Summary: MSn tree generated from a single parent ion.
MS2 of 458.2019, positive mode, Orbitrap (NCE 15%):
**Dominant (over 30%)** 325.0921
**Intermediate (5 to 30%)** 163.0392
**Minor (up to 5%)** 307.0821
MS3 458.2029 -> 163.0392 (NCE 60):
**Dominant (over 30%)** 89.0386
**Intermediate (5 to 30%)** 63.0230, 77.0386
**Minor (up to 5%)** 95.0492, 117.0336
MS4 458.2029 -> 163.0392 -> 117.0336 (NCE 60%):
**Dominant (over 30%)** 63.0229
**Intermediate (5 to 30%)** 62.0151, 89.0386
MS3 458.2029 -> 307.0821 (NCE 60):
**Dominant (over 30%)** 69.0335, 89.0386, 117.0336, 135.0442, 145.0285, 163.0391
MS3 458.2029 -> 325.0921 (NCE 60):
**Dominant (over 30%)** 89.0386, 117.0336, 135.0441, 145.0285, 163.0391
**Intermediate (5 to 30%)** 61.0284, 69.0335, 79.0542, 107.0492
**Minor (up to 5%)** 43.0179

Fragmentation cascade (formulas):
C21H32NO10+ -(C12H25NO7)-> C9H7O3+ -(CH2O2)-> C8H5O+
C21H32NO10+ -(C6H17NO3)-> C15H15O7+
C21H32NO10+ -(C6H15NO2)-> C15H17O8+
{"adduct": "[M+NH4]+", "formula": "C21H28O10", "name": "Grandidentoside", "smiles": "C(=CC(=O)OC1C(OC2CCCCC2O)OC(CO)C(O)C1O)c1ccc(O)c(O)c1"}
